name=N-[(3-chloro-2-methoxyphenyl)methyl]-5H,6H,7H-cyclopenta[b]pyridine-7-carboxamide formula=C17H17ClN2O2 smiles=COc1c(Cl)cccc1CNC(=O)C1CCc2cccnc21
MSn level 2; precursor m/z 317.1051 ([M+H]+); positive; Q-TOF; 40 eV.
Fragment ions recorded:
# dominant (> 30 %)
125.0157 [C7H6Cl+], 155.0265 [C8H8ClO+], 118.0656 [C8H8N+]
# intermediate (5–30 %)
91.0549 [C7H7+], 127.0314 [C7H8Cl+], 146.0604 [C9H8NO+], 89.0392 [C7H5+], 117.0579 [C8H7N+]
# minor (≤ 5 %)
99.0004 [C5H4Cl+], 153.0219, 119.0496 [C8H7O+]
